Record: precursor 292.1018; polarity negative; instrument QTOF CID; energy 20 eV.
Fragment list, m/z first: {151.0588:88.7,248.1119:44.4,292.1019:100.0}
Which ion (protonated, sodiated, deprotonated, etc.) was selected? [M-H]-
Predicted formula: C15H19NO3S
Peak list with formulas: 248.1119 C14H18NOS-, 151.0588 C9H11S-
Neutral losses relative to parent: CO2 (carbon dioxide) to 248.1119
Anyone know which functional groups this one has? carboxylic acid, amide, pyrrolidine, thiophene
Translate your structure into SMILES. CC1CCc2sc(C(=O)N3CCC(C(=O)O)C3)cc2C1
